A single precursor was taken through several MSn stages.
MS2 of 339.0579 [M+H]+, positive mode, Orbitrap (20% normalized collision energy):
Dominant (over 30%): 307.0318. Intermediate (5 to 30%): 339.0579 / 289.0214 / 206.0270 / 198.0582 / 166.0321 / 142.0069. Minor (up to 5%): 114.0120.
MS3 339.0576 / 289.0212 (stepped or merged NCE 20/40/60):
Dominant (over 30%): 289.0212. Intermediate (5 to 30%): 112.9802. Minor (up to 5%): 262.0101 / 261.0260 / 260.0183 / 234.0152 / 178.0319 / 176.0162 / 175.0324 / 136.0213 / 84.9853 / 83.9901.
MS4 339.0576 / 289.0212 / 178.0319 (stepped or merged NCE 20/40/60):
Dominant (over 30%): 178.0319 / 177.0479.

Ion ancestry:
C13H15N4O3S2+, minus CH6O2 gives C12H9N4OS2+, minus C3HN3S gives C9H8NOS+
FORMULA: C13H14N4O3S2
NAME: methyl 2-{[(1H-1,2,4-triazol-3-ylsulfanyl)acetyl]amino}-5,6-dihydro-4H-cyclopenta[b]thiophene-3-carboxylate
SMILES: COC(=O)c1c(NC(=O)CSc2ncn[nH]2)sc2c1CCC2
